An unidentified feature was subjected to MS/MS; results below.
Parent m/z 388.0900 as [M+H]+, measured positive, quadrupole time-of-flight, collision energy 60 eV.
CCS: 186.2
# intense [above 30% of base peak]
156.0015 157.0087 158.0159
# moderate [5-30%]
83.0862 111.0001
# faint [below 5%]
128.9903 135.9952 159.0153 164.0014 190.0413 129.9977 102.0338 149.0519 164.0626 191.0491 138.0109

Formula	C16H19ClFN3O3S
Smiles	CS(=O)(=O)N(Cc1noc(C2CCCCC2)n1)c1ccc(Cl)cc1F
